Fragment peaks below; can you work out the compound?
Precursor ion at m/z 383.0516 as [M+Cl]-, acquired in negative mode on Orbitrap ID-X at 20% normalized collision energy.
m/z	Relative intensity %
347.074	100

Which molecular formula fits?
C13H20N2O5S2
Propose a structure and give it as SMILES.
COC1CC(NS(=O)(=O)c2cccc(S(N)(=O)=O)c2)C1(C)C
